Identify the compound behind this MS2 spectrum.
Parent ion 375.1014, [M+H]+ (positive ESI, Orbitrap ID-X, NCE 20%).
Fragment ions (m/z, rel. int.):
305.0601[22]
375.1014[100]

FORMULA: C18H16ClFN4O2
SMILES: Nc1cc2c(Nc3ccc(F)c(Cl)c3)ncnc2cc1OC1CCOC1
